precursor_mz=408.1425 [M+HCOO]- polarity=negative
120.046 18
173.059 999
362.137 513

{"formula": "C20H20F3NO2", "rdbe": "10", "smiles": "CC1COc2ccccc2C1NC(=O)Cc1cccc(CC(F)(F)F)c1", "instrument": "Bruker timsTOF Pro 2", "collision_energy": "20/40/60 eV combined", "ccs": "191.6"}
